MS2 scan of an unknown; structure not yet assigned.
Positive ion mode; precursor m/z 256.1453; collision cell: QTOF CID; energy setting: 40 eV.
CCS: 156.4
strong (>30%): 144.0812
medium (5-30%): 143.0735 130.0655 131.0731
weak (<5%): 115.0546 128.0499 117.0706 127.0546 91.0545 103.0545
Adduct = [M+H]+
Formula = C15H17N3O
Smiles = Cc1cn(CC(=O)N(C)CCC#N)c2ccccc12
Name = N-(2-cyanoethyl)-N-methyl-2-(3-methyl-1H-indol-1-yl)acetamide
